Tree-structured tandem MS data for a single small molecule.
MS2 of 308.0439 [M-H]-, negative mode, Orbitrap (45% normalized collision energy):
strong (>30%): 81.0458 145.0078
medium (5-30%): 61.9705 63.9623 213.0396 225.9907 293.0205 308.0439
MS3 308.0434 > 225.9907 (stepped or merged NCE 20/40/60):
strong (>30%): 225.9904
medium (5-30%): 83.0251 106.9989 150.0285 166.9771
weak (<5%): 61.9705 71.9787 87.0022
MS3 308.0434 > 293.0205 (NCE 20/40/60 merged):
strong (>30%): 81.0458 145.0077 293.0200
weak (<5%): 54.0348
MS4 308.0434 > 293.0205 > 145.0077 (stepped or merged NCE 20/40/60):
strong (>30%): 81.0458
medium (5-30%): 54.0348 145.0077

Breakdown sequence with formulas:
C9H9F3N5O2S- -(C4H6N2)-> C5H3F3N3O2S-
C9H9F3N5O2S- -(CH3)-> C8H6F3N5O2S- -(C4HF3N3)-> C4H5N2O2S-
1. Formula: C9H10F3N5O2S
2. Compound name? 1-methyl-N-[1-methyl-3-(trifluoromethyl)-1H-pyrazol-4-yl]-1H-pyrazole-4-sulfonamide
3. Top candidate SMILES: Cn1cc(S(=O)(=O)Nc2cn(C)nc2C(F)(F)F)cn1
